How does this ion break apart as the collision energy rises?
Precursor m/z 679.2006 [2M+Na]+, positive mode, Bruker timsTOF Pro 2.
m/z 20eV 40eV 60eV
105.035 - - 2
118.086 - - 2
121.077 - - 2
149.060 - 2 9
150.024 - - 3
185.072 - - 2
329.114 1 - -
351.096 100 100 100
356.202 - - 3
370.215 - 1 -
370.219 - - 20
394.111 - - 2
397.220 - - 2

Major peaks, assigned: 351.096 C17H16N2NaO5+
Which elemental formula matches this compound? C17H16N2O5
Structure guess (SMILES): COC(=O)c1ccc(C(=O)NCc2cccc3c2OCCO3)nc1
